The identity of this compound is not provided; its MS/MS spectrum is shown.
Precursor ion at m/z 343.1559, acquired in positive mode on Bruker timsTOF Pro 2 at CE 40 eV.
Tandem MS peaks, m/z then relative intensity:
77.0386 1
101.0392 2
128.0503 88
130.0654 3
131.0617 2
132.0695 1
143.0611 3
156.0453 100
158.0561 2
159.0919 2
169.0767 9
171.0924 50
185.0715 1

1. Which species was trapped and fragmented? [M+H]+
2. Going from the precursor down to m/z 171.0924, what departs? C10H8N2O
3. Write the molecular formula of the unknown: C21H18N4O
4. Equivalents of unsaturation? 15
5. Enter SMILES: O=C(NCc1nc2ccccc2n1C1CC1)c1cncc2ccccc12
